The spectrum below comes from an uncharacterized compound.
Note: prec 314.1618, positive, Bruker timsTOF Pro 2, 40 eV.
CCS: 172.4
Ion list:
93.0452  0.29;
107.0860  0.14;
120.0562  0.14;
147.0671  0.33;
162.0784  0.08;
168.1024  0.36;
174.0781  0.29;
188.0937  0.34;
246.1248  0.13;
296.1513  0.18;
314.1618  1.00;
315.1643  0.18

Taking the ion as [M+H]+, the neutral mass is 314.1618 - 1.0073 = 313.1545 Da.
Within 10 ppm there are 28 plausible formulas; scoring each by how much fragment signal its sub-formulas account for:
C13H20FN5O3 -1.6 ppm, 62%
C16H19N5O2 +2.1 ppm, 93%
C11H20ClN9 +4.8 ppm, 60%
C11H17F2N9 -9.5 ppm, 66%
C14H18F3N5 +9.9 ppm, 66%
Note: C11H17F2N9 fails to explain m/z 168.1024, but C16H19N5O2 accounts for it as C9H14NO2+.
Fragment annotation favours C16H19N5O2, with a +2.1 ppm error and RDBE of 10.
Fragment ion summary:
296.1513 C16H18N5O+, loss of water (H2O)
188.0937 C9H10N5+, loss of C7H10O2
174.0781 C8H8N5+, loss of C8H12O2
168.1024 C9H14NO2+, loss of C7H6N4
147.0671 C7H7N4+, loss of C9H13NO2
120.0562 C6H6N3+, loss of C10H14N2O2
107.0860 C8H11+, loss of C8H9N5O2
This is 3-[6-(1H-pyrazol-1-yl)pyrazin-2-yl]-3-azabicyclo[3.2.2]nonane-6-carboxylic acid (C16H19N5O2): O=C(O)C1CC2CCC1CN(c1cncc(-n3cccn3)n1)C2
